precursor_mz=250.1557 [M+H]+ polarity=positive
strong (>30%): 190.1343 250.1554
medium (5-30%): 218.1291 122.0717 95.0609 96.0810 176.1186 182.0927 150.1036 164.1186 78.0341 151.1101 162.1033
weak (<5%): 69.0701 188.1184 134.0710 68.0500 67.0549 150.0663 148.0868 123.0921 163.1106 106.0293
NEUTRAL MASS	249.1477
CANDIDATE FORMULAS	C10H20FN3O3 (-1.8 ppm), C13H19N3O2 (+2.8 ppm), C11H24NO3P (-3.8 ppm), C12H24ClNO2 (-4.5 ppm), C8H20ClN7 (+6.2 ppm)
FORMULA	C13H19N3O2
FRAGMENTS	218.1291 C12H16N3O+, 190.1343 C11H16N3+, 182.0927 C8H12N3O2+, 176.1186 C10H14N3+, 164.1186 C9H14N3+, 162.1033 C9H12N3+, 150.1036 C8H12N3+, 122.0717 C6H8N3+
SMILES	COC(=O)C1CCc2nnc(C3CCCC3)n2C1
INSTRUMENT	Bruker timsTOF Pro 2
COLLISION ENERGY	40 eV
CCS	155.9
